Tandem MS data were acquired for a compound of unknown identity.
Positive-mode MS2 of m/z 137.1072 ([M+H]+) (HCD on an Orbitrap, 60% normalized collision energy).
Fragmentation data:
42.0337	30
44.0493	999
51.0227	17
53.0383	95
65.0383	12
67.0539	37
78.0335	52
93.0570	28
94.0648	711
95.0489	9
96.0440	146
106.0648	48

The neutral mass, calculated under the [M+H]+ assumption, is 137.1072 - 1.0073 = 136.0999 Da.
Formula: C8H12N2 | error -0.9 ppm | RDBE 4 | only hit within 5 ppm
Taking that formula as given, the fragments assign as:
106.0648 C7H8N+, loss of methylamine (CH5N)
94.0648 C6H8N+, loss of C2H5N
78.0335 C5H4N+, loss of C3H9N
44.0493 C2H6N+, loss of C6H7N
Class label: Organonitrogen compounds / Amines
What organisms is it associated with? Caenorhabditis elegans
Identity: betahistine, C8H12N2, structure CNCCc1ccccn1.
